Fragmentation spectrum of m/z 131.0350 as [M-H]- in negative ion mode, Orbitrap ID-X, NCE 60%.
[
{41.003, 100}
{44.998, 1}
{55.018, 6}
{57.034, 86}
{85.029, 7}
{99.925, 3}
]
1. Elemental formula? C5H8O4
2. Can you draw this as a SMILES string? O=C(O)C1(O)CCOC1
